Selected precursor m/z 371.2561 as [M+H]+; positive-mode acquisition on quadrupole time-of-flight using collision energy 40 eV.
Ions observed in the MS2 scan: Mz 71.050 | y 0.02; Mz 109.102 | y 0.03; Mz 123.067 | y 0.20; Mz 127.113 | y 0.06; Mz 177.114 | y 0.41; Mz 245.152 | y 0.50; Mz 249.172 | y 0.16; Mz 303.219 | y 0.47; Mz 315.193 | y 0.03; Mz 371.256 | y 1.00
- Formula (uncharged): C20H30N6O
- Proposed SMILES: c1ccn(C2CCN(c3cc(NC4CCCOC4C(C)C)ncn3)CC2)n1
- Identified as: N-[2-(propan-2-yl)oxan-3-yl]-6-[4-(1H-pyrazol-1-yl)piperidin-1-yl]pyrimidin-4-amine
